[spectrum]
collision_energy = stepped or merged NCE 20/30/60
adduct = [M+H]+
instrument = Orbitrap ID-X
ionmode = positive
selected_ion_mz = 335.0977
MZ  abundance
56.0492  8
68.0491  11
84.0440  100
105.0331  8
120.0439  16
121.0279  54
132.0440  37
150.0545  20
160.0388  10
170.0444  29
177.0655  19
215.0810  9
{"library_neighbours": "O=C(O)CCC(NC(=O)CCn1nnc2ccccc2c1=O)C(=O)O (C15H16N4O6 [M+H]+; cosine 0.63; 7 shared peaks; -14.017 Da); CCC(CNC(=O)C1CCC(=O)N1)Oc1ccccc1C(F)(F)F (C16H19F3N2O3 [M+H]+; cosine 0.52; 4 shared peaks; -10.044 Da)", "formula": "C14H14N4O6", "precursor_ion": "C14H15N4O6+", "fragments": "170.0444 C7H8NO4+, 84.0440 C4H6NO+, 68.0491 C4H6N+", "groups": "carboxylic acid, amide, benzene ring", "smiles": "O=C(O)CCC(NC(=O)Cn1nnc2ccccc2c1=O)C(=O)O"}
